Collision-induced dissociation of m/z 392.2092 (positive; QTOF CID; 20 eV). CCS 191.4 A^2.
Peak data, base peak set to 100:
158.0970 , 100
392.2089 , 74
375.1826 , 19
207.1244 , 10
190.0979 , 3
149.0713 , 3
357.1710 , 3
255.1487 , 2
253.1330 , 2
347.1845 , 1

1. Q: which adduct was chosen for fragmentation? [M+H]+
2. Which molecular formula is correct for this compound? C22H25N5O2
3. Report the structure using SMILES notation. CC(C(=O)N1CCN(c2ncccc2C(N)=O)CC1)c1cn(C)c2ccccc12
